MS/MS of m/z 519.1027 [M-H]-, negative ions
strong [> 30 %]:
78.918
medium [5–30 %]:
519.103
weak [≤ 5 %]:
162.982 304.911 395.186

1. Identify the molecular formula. C26H25BrN4O3
2. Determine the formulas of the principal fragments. 78.918 Br-
3. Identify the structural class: Organic acids and derivatives > Carboxylic acids and derivatives > Amino acids, peptides, and analogues
4. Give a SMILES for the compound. C1(Br)=C(NC(Cc2ccc(Nc3nccc4ccncc34)cc2)C(=O)O)C2(CCCCC2)C1=O
5. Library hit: Zaurategrast
6. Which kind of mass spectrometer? Orbitrap ID-X
7. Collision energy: NCE 15/20/60 merged
